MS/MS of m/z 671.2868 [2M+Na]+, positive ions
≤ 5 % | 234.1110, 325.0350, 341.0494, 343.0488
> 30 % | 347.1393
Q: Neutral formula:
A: C16H21FN2O4
Q: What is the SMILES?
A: O=C(CC1OCCCO1)N1CCCC(Oc2ncccc2F)C1
Q: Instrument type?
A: Bruker timsTOF Pro 2
Q: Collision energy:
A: 40 eV
Q: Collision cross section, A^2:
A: 244.7
